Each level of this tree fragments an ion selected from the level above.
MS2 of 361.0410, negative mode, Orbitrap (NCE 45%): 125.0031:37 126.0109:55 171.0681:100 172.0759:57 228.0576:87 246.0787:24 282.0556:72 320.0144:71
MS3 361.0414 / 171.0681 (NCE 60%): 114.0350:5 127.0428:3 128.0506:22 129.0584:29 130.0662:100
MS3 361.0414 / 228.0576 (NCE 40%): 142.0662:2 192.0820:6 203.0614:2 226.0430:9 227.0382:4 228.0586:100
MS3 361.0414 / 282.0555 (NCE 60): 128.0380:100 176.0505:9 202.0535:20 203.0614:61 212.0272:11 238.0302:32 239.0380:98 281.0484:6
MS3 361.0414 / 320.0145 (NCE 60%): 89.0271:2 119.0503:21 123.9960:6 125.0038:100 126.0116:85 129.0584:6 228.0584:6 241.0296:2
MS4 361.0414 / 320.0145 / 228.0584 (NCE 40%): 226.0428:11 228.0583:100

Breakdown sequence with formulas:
C17H14ClN2O3S-, minus C6H5ClNO2S gives C11H9NO-
C17H14ClN2O3S-, minus C2H3N gives C15H11ClNO3S-
In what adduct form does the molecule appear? [M-H]-. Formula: C17H15ClN2O3S. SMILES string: Cc1noc(C)c1-c1ccc(S(=O)(=O)Nc2ccc(Cl)cc2)cc1. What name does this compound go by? N-(4-CHLOROPHENYL)-4-(3,5-DIMETHYL-1,2-OXAZOL-4-YL)BENZENE-1-SULFONAMIDE.
